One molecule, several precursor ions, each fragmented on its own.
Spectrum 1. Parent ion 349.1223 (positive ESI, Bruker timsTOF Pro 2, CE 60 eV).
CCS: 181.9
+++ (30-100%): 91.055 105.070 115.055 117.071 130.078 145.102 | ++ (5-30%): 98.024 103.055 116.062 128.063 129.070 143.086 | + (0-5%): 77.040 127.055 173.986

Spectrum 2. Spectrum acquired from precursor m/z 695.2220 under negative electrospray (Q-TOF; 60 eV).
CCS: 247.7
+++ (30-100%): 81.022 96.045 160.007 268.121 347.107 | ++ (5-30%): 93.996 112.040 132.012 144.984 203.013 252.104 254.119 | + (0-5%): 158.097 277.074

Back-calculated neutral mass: 348.1150 from 349.1223 as [M+H]+, 348.1146 from 695.2220 as [2M-H]-.
1. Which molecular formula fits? C17H20N2O4S
2. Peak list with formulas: from the [M+H]+ precursor, 145.102 C11H13+; 130.078 C10H10+; 117.071 C9H9+; 105.070 C8H9+; 91.055 C7H7+
3. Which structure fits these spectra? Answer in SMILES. CNS(=O)(=O)c1ccc(C(=O)NC2CCCCc3ccccc32)o1
